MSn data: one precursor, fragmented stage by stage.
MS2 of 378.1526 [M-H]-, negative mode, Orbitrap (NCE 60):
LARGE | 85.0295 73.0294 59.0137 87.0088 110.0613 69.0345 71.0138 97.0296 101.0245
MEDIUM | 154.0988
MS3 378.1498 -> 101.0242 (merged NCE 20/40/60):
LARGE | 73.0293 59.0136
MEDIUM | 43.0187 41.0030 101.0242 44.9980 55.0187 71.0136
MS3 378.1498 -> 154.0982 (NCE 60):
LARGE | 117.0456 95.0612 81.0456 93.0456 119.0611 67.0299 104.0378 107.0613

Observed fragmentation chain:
C14H24N3O9- -(C10H19N3O6)-> C4H5O3-
C14H24N3O9- -(C7H12O8)-> C7H12N3O-
Q: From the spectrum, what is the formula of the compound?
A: C14H25N3O9
Q: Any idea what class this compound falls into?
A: Organooxygen compounds / Carbohydrates and carbohydrate conjugates
Q: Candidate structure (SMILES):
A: CC1OC(OC2C(O)C(O)C(O)C(O)C2O)C(N)CC1N=C(N)C(=O)O
Q: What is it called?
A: Kasuminl
